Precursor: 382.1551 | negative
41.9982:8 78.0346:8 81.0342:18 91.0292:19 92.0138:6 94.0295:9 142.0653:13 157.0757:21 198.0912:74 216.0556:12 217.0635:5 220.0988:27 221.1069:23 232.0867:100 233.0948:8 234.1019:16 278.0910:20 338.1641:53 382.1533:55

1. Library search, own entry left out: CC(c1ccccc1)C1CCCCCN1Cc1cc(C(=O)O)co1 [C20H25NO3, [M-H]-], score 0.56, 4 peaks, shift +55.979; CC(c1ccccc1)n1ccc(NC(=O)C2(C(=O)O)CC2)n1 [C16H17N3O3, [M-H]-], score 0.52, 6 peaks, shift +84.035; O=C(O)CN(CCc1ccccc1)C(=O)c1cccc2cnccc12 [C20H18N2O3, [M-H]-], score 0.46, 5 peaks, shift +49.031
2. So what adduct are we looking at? [M-H]-
3. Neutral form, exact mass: 383.1634
4. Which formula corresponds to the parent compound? C24H21N3O2
5. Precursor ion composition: C24H20N3O2-
6. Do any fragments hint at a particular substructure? 41.9982 = cyanate
7. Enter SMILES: Cc1cc(NC(=O)c2cccn(Cc3ccccc3C)c2=O)c2ccccc2n1
8. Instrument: Orbitrap ID-X, MSn scans merged into one pseudo-MS2
9. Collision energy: stepped or merged NCE 20/30/40/60
